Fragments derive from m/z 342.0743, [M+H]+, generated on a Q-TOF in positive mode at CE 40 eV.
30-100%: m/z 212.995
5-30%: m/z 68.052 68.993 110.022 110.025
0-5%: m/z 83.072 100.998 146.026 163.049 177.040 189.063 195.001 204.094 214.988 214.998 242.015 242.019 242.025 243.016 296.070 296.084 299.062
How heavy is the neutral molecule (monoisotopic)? 341.0657
Ion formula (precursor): C11H15F3N3O4S+
Annotate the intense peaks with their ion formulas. 296.070 C10H13F3N3O2S+, 212.995 C5H4F3N2O2S+, 83.072 C5H9N+
What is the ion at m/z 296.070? C10H13F3N3O2S+
Which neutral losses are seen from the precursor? CH2O2 (formic acid (or H2O + CO)) to 296.070
Which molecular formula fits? C11H14F3N3O4S
How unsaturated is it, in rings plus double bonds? 5
Which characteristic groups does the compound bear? carboxylic acid; sulfonamide; piperidine; pyrazole; trifluoromethyl
2D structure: Cn1ncc(S(=O)(=O)N2CCCC(C(=O)O)C2)c1C(F)(F)F
